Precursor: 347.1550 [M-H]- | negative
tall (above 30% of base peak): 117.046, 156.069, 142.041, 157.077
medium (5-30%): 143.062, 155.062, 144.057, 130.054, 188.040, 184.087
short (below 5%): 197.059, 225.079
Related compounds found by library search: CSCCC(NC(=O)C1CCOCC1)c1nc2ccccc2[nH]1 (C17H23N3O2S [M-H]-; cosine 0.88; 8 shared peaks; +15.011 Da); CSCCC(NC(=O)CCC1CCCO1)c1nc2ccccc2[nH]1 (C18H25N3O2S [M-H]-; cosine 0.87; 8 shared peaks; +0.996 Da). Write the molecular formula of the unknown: C17H24N4O2S. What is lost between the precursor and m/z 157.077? C7H14N2O2S. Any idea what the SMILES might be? CSCCC(NC(=O)C1COCCN1C)c1nc2ccccc2[nH]1. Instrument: Bruker timsTOF Pro 2. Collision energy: 60 eV. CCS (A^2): 187.7.
